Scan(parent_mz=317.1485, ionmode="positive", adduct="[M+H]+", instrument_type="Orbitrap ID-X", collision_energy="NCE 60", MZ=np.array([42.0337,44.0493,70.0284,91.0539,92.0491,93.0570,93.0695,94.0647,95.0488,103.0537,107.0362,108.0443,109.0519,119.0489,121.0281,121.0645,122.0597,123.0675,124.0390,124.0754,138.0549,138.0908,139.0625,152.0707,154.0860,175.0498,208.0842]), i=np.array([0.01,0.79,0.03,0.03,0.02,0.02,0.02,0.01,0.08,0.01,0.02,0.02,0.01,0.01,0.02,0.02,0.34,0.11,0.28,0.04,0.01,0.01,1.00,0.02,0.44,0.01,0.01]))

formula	C17H20N2O4
groups	methoxy, urea, benzene ring
smiles	COc1ccc(NC(=O)NCCOc2ccccc2)c(OC)c1
